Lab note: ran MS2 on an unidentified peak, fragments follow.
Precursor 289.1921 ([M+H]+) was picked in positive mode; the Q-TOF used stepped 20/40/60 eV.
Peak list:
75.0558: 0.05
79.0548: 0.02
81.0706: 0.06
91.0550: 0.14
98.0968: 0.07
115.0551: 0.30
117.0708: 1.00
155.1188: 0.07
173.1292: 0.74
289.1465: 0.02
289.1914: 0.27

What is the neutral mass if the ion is [M+H]+? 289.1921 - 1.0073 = 288.1848 Da.
The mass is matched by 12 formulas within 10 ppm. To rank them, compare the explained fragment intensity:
C17H24N2O2 +3.6 ppm, 100%
C10H21FN8O +9.0 ppm, 47%
C14H25FN2O3 -0.3 ppm, 41%
C14H28N2O2S -8.1 ppm, 41%
The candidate C17H24N2O2 wins on explained fragment intensity; error +3.6 ppm, RDBE 7.
Can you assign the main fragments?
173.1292 C8H17N2O2+, loss of C9H8
155.1188 C8H15N2O+, loss of C9H10O
117.0708 C9H9+, loss of C8H16N2O2
115.0551 C9H7+, loss of C8H18N2O2
98.0968 C6H12N+, loss of C11H13NO2
91.0550 C7H7+, loss of C10H18N2O2; benzyl/tropylium
81.0706 C6H9+, loss of C11H16N2O2
Formula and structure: C17H24N2O2; CN(C(=O)NC1CCC(O)CC1)C1CCc2ccccc21
